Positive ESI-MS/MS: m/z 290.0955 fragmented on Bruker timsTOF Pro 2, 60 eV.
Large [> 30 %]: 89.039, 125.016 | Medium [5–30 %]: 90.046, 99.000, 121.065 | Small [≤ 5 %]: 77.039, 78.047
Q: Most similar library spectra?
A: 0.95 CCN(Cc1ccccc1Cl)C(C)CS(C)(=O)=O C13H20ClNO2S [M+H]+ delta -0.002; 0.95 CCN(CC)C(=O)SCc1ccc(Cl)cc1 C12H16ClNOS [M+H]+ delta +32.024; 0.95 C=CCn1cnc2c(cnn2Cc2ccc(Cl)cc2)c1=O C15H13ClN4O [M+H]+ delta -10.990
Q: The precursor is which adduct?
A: [M+H]+
Q: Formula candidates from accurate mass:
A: C8H18Cl2FN5O (+3.4 ppm), C16H16ClNO2 (+4.4 ppm), C9H10F3N7O (-5.8 ppm), C12H20NO3PS (-6.7 ppm); 41 CHNOPSFCl formulas within 10 ppm
Q: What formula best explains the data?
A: C16H16ClNO2
Q: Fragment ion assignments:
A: 125.016 C7H6Cl+; 90.046 C7H6+; 89.039 C7H5+
Q: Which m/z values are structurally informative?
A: 125.016 = chlorobenzyl; 121.065 = methoxybenzyl; 77.039 = phenyl
Q: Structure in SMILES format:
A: c1(CNC(=O)Cc2ccc(OC)cc2)cccc(Cl)c1
